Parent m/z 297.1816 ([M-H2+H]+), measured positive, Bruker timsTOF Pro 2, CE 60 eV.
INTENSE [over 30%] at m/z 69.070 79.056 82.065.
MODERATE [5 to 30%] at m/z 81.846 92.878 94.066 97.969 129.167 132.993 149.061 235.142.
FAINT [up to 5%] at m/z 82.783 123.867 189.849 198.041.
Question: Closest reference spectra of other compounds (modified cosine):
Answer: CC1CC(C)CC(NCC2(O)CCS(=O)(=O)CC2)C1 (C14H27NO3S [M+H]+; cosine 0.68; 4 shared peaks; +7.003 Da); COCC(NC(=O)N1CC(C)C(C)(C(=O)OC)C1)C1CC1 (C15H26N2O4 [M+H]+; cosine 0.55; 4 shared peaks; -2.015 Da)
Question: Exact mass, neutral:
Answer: 298.1906
Question: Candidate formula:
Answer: C16H22N6
Question: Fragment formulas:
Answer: 94.066 C6H8N+, 82.065 C5H8N+, 69.070 C5H9+
Question: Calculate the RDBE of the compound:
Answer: 9
Question: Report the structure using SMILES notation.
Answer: CN(C)c1nccc(N2CCN(Cc3ccccn3)CC2)n1
